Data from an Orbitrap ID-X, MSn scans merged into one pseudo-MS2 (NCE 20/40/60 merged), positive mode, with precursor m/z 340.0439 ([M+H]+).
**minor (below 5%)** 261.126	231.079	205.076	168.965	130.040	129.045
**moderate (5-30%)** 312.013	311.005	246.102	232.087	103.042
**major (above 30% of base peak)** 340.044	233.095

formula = C17H14BrN3
fragments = 311.005 C15H10BrN3+, 233.095 C15H11N3+, 232.087 C15H10N3+
groups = benzene ring; imidazole; aryl bromide
smiles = CCn1c2ccccc2n2cc(-c3ccc(Br)cc3)nc12
